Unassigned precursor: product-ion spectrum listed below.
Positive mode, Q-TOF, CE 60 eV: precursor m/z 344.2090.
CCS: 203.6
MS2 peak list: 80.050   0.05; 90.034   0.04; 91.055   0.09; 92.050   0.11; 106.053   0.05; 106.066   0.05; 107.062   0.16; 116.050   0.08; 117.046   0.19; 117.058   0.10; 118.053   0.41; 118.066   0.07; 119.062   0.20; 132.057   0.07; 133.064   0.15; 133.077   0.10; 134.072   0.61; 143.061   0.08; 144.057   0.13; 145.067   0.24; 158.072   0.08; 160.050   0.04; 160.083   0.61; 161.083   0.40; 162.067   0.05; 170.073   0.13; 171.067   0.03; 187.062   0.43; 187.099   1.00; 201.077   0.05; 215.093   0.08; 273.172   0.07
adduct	[M+H]+
formula	C18H25N5O2
groups	amide; benzene ring
smiles	CC(NC(=O)CCC(C)(C)C)C(=O)Nc1ccc(-n2cncn2)cc1
